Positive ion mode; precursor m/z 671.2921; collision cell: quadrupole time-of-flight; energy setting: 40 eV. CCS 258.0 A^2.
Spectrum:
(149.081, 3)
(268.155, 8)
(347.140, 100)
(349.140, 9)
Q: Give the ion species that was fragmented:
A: [2M+Na]+
Q: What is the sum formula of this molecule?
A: C16H24N2O3S
